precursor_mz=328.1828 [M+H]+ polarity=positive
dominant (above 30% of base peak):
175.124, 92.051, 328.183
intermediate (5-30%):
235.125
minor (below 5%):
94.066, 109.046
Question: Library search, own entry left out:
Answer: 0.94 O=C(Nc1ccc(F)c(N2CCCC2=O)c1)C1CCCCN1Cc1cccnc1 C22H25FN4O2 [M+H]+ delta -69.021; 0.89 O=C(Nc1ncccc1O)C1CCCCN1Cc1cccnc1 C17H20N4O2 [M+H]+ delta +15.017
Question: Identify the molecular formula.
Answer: C19H22FN3O
Question: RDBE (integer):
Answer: 10
Question: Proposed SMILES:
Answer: O=C(NCc1ccc(F)cc1)C1CCCCN1Cc1cccnc1
Question: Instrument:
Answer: Bruker timsTOF Pro 2
Question: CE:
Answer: 20/40/60 eV combined
Question: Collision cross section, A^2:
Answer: 181.2
